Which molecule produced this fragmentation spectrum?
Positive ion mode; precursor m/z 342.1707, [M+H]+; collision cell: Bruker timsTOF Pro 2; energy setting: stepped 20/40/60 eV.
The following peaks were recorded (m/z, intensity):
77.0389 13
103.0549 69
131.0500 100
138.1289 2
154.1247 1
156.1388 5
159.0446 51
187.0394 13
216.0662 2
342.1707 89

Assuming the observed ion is [M+H]+, M is 342.1707 - 1.0073 = 341.1634 Da.
Elemental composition C20H23NO4 (+2.1 ppm, RDBE 10), picked from 40 formulas within 10 ppm.
Fragment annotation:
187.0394 C11H7O3+, loss of C9H17NO
159.0446 C10H7O2+, loss of C10H17NO2
156.1388 C9H18NO+, loss of C11H6O3
131.0500 C9H7O+, loss of C11H17NO3
103.0549 C8H7+, loss of C12H17NO4
77.0389 C6H5+, loss of C14H19NO4; phenyl
Conclusion: 4-methyl-3-[4-(oxolan-3-yl)piperidine-1-carbonyl]-1H-isochromen-1-one, C20H23NO4, Cc1c(C(=O)N2CCC(C3CCOC3)CC2)oc(=O)c2ccccc12.
